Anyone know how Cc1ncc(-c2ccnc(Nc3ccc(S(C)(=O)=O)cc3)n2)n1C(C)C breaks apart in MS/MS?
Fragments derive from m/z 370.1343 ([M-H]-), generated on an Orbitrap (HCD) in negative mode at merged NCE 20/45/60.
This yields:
mz 106.0406 | rel 4; mz 195.0226 | rel 7; mz 248.0932 | rel 6 | label C14H10N5-; mz 249.1010 | rel 31; mz 250.1093 | rel 2 | label C14H12N5-; mz 252.0881 | rel 5; mz 291.1477 | rel 6 | label C17H17N5-; mz 326.0703 | rel 2 | label C15H12N5O2S-; mz 328.0858 | rel 43 | label C15H14N5O2S-; mz 370.1325 | rel 100 | label C18H20N5O2S-
